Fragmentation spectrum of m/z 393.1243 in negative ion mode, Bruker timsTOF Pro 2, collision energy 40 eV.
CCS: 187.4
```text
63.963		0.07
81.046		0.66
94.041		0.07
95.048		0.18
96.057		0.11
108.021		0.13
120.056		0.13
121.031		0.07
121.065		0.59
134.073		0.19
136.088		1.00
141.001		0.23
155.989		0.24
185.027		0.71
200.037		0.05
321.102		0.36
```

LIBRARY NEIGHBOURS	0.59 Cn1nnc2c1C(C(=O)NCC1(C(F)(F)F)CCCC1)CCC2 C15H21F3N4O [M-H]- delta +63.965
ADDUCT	[M-H]-
NEUTRAL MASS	394.1311
CANDIDATE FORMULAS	C16H20FN6O3P (-0.7 ppm), C17H22N4O5S (+1.2 ppm), C20H24ClFN2OS (+8.6 ppm); 154 CHNOPSFCl formulas within 10 ppm
FORMULA	C17H22N4O5S
RDBE	9
SMILES	CCOc1ccc(S(=O)(=O)N2CCCC(c3nncn3C)C2)cc1C(=O)O
